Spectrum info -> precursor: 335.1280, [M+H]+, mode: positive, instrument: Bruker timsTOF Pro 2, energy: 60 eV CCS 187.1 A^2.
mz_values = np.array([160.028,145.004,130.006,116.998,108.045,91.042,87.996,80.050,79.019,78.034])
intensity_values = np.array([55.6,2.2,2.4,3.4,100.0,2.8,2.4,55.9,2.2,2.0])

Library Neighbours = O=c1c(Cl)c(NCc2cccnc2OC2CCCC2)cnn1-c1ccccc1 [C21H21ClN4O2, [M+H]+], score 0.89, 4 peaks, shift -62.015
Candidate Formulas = C16H19ClN4O2 (+3.2 ppm), C8H24Cl2N8S (-4.3 ppm), C22H19FS (+4.7 ppm); 76 CHNOPSFCl formulas within 10 ppm
Formula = C16H19ClN4O2
Smiles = Cn1ncc(NCc2ccc(OC3CCCC3)nc2)c(Cl)c1=O
